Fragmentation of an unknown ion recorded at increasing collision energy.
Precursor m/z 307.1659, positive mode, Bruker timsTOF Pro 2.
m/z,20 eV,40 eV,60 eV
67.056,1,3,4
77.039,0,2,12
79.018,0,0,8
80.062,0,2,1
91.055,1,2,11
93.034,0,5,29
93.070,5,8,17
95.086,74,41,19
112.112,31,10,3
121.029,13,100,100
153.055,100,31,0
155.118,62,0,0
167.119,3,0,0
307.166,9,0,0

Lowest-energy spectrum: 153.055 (C8H9O3+) on top. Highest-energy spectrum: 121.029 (C7H5O2+) on top.
{"adduct": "[M+H]+", "formula": "C16H22N2O4", "smiles": "COC(=O)c1cc(CNC(=O)NC(C2CC2)C2CC2)oc1C"}
